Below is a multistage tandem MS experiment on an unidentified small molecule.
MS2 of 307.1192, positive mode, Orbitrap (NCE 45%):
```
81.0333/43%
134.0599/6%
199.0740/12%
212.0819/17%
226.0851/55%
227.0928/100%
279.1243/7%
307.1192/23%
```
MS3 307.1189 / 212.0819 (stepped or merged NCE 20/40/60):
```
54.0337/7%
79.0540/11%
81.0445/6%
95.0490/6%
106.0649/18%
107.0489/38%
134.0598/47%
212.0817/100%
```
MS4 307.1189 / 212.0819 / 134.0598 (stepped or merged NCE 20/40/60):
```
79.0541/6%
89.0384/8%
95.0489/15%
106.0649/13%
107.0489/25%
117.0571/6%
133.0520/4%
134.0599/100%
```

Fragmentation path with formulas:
C17H15N4O2+, minus C5H5NO gives C12H10N3O+
Q: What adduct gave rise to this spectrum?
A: [M+H]+
Q: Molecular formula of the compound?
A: C17H14N4O2
Q: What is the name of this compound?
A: IRAK inhibitor 2
Q: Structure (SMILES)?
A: Oc1ccc(-c2cnc3ccc(NCc4ccco4)nn23)cc1
